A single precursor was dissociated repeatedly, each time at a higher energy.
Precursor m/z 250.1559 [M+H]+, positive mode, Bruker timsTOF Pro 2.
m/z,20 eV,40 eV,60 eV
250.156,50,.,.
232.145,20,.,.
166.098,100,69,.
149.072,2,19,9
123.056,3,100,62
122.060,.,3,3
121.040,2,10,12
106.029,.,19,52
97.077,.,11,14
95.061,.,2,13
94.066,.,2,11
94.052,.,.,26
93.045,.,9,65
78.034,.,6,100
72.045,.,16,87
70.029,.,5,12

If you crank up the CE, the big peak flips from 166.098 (C8H12N3O+) to 78.034 (C5H4N+).
Which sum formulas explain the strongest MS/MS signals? 232.145 C13H18N3O+, 166.098 C8H12N3O+, 149.072 C8H9N2O+, 123.056 C6H7N2O+, 121.040 C6H5N2O+, 106.029 C6H4NO+, 95.061 C5H7N2+, 94.052 C5H6N2+. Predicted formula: C13H19N3O2. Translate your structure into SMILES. CC(C)CC(=O)Nc1ccc(C(=O)N(C)C)cn1.
